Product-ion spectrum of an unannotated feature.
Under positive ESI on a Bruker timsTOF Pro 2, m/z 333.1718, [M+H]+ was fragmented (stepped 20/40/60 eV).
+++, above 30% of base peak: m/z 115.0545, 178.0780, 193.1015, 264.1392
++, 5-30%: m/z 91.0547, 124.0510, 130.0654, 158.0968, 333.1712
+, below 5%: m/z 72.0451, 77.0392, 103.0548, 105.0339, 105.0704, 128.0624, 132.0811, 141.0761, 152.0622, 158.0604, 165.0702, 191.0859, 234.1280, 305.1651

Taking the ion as [M+H]+, the neutral mass is 333.1718 - 1.0073 = 332.1645 Da.
Even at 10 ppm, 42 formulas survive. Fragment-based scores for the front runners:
C17H21FN4O2 -1.0 ppm, 94%
C12H22ClFN8 +1.6 ppm, 63%
C20H20N4O +2.4 ppm, 98%
C10H18F2N10O +3.6 ppm, 98%
C17H24N4OS -7.7 ppm, 61%
Tied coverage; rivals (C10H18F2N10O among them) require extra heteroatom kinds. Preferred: C20H20N4O, +2.4 ppm, RDBE 13.
Can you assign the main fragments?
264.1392 C18H18NO+, loss of C2H3N3
193.1015 C15H13+, loss of C5H8N4O
178.0780 C14H10+, loss of C6H11N4O
115.0545 C9H7+, loss of C11H14N4O
91.0547 C7H7+, loss of C13H14N4O; benzyl/tropylium
Structural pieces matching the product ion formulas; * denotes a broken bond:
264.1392 *CCC(=O)N1CCc2ccccc2C1c1ccccc1
193.1015 *CCc1ccccc1C(*)c1ccccc1
178.0780 *Cc1ccccc1C(*)c1ccccc1
We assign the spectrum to 1-[(1R)-1-phenyl-1,2,3,4-tetrahydroisoquinolin-2-yl]-3-(1H-1,2,3-triazol-1-yl)propan-1-one, formula C20H20N4O, SMILES O=C(CCn1ccnn1)N1CCc2ccccc2C1c1ccccc1.
